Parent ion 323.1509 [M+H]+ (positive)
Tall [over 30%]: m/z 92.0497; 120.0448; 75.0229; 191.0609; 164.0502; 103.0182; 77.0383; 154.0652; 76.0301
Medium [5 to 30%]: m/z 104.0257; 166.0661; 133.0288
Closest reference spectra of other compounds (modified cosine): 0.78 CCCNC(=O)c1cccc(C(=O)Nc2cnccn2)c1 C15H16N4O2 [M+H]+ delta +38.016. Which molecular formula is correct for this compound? C18H18N4O2. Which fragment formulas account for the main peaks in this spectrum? 120.0448 C7H6NO+, 103.0182 C7H3O+, 92.0497 C6H6N+, 77.0383 C6H5+, 75.0229 C6H3+. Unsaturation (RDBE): 12. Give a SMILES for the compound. c1ccc(NC(=O)c2cccc(C(=O)NCCC)c2)c2[nH]ncc12. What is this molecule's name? N1-(1H-indazol-7-yl)-N3-propylbenzene-1,3-dicarboxamide. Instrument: Bruker timsTOF Pro 2. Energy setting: 60 eV. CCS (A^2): 193.9.
